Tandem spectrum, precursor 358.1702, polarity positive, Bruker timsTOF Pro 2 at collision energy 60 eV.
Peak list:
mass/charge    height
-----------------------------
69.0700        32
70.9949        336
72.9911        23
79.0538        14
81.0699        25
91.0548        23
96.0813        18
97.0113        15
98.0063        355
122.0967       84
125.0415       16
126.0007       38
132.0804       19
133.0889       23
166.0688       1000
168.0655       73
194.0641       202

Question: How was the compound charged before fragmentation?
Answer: [M+H]+
Question: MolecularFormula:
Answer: C18H23N5OS
Question: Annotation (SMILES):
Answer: Cc1nc(C2CCCC2)sc1C(=O)N1CCN(c2cccnn2)CC1
